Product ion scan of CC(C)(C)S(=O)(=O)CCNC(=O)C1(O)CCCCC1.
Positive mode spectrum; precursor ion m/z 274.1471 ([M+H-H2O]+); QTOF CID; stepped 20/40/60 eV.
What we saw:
DOMINANT (> 30 %): 79.0545 / 81.0702 / 92.0171 / 109.0657 / 218.0849 | INTERMEDIATE (5–30 %): 77.0390 / 110.0279 / 200.0740 / 274.1485 | MINOR (≤ 5 %): 166.0906 / 220.0823
CCS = 163.2
